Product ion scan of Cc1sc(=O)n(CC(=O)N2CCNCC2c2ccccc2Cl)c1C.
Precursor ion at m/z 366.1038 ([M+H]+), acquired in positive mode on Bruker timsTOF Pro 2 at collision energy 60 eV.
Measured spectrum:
87.027 <25%>;
114.038 <100%> C5H8NS+;
142.033 <15%> C6H8NOS+;
154.043 <3%>
CCS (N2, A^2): 183.7
